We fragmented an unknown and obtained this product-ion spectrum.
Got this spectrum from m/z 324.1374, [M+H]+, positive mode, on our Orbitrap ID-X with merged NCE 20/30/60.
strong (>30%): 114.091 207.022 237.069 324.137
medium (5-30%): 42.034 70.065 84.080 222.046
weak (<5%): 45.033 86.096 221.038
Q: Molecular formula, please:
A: C15H21N3O3S
Q: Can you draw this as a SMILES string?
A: COc1ccc(OC)c2sc(NCCN3CCOCC3)nc12
